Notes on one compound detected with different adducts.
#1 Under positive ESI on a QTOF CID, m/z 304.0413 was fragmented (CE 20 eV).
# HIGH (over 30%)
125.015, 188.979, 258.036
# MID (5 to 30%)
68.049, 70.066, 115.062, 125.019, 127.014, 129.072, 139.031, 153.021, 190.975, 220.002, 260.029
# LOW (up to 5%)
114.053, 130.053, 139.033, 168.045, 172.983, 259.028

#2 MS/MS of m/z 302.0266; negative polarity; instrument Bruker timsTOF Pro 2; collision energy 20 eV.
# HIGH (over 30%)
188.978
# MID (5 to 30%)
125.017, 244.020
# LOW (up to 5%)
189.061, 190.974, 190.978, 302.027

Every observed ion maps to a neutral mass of 303.0340 from 304.0413 as [M+H]+; 303.0339 from 302.0266 as [M-H]-.
1. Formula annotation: C12H14ClNO4S
2. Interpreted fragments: from the [M+H]+ precursor, 258.036 C11H13ClNO2S+; 188.979 C7H6ClO2S+; 125.015 C7H6Cl+; 70.066 C4H8N+; 68.049 C4H6N+
3. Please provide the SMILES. C=CCN(CC(=O)O)S(=O)(=O)c1cc(Cl)ccc1C
